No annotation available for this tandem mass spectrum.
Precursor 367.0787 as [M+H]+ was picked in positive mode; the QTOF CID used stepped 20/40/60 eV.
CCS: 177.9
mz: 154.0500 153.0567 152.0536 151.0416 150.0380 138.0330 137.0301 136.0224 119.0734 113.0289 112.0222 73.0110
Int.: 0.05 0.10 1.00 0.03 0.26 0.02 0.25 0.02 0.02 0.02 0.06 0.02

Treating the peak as [M+H]+ leaves a neutral of 367.0787 - 1.0073 = 366.0714 Da.
formula_candidates=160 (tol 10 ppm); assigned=C16H18N2O4S2; error=+1.7 ppm; rdbe=9
Fragment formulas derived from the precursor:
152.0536 C8H10NS+, loss of C8H9NO4S
150.0380 C8H8NS+, loss of C8H11NO4S
137.0301 C7H7NS+, loss of C9H12NO4S
112.0222 C5H6NS+, loss of C11H13NO4S
The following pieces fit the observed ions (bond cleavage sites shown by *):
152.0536 *C(c1ncc(C)s1)C1CC1
150.0380 *C(c1ncc(C)s1)C1CC1
137.0301 *c1cnc(C(*)C2CC2)s1
112.0222 *C(*)c1ncc(C)s1
Formula C16H18N2O4S2 - structure Cc1cnc(C(NS(=O)(=O)c2cccc3c2OCCO3)C2CC2)s1.
